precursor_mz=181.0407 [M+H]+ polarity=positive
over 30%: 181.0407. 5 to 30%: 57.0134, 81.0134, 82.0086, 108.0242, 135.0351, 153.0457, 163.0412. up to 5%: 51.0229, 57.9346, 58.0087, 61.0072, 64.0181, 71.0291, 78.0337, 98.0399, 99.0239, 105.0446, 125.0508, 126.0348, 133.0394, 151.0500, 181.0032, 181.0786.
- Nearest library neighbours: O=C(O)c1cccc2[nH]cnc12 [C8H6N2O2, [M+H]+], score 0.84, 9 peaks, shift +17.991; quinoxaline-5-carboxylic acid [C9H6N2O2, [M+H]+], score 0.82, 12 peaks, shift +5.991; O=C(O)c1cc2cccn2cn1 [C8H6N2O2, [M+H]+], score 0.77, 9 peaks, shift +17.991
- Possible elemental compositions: C8H5FN2O2 (-0.5 ppm), C9H9O2P (-3.3 ppm), C10H9ClO (-4.3 ppm)
- What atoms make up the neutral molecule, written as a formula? C8H5FN2O2
- Label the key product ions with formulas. 153.0457 C7H6FN2O+, 135.0351 C7H4FN2+
- Output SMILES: O=C(O)c1cc(F)cc2[nH]cnc12
- MS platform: Orbitrap ID-X, MSn scans merged into one pseudo-MS2
- CE: NCE 20/40/60 merged
